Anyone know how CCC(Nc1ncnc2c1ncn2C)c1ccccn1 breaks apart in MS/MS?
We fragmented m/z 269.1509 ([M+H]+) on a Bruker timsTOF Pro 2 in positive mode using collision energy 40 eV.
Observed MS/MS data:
mz,intensity,formula
78.034,5,C5H4N+
92.050,38,C6H6N+
108.056,3,
118.066,3,C8H8N+
120.081,100,C8H10N+
123.067,2,
133.052,9,C6H5N4+
150.078,30,C6H8N5+
